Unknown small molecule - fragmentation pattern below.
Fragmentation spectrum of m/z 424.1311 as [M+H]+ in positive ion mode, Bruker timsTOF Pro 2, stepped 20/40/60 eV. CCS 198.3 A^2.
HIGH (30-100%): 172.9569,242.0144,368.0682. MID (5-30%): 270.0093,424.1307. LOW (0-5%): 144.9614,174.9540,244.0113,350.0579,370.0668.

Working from [M+H]+: M = 424.1311 - 1.0073 = 423.1238 Da.
Taking C19H23Cl2N5O2 from the 205 candidates at 10 ppm (+2.2 ppm error, RDBE 10).
Subformula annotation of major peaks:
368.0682 C15H16Cl2N5O2+, loss of butene (C4H8)
270.0093 C12H10Cl2NO2+, loss of C7H14N4
242.0144 C11H10Cl2NO+, loss of C8H14N4O
172.9569 C7H3Cl2O+, loss of C12H21N5O
144.9614 C6H3Cl2+, loss of C13H21N5O2
In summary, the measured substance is CC(C)(C)n1ncnc1CNC(=O)C1CCCN1C(=O)c1cc(Cl)ccc1Cl, of composition C19H23Cl2N5O2.
